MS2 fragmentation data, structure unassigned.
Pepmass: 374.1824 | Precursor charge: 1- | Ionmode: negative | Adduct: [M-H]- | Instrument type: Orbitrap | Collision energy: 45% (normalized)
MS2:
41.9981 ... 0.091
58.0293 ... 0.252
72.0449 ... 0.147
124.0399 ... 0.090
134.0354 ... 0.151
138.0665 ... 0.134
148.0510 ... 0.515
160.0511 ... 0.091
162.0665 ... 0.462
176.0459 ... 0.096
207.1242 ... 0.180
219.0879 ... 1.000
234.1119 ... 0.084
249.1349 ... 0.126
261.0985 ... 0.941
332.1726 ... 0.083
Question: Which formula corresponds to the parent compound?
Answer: C18H25N5O4
Question: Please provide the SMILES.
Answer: COc1ccc(NC(=O)C2CCNC(=O)C2)c(N2CCN(C(C)=O)CC2)n1
Question: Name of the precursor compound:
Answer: N-[2-(4-acetylpiperazin-1-yl)-6-methoxypyridin-3-yl]-2-oxopiperidine-4-carboxamide
